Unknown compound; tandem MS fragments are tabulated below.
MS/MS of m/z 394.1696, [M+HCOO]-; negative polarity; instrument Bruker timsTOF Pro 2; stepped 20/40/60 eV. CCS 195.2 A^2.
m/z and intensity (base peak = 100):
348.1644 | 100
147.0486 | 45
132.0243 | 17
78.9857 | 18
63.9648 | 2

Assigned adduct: [M+HCOO]-. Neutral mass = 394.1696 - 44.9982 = 349.1714 Da.
Taking C19H27NO3S from the 39 candidates at 10 ppm (+0.7 ppm error, RDBE 7).
Reading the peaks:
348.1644 C19H26NO3S-, loss of formic acid from the adduct (CH2O2)
147.0486 C6H11O2S-, loss of C14H17NO3
132.0243 C5H8O2S-, loss of C15H20NO3
78.9857 CH3O2S-, loss of C19H25NO3
Matched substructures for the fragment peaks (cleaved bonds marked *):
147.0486 *CC1(CS(C)(=O)=O)CC1
132.0243 *C1(CS(C)(=O)=O)CC1
78.9857 *S(C)(=O)=O
Candidate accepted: CS(=O)(=O)CC1(CC(=O)NCC2(Cc3ccccc3)CCC2)CC1, C19H27NO3S.
